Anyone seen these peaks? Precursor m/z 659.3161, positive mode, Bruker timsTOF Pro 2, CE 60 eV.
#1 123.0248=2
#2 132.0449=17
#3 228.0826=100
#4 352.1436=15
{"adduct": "[2M+H]+", "neutral_mass": "329.1540", "formula": "C18H20FN3O2", "precursor_ion": "C36H41F2N6O4+", "smiles": "CC(C)NC(=O)NCc1cccc(NC(=O)c2ccc(F)cc2)c1"}
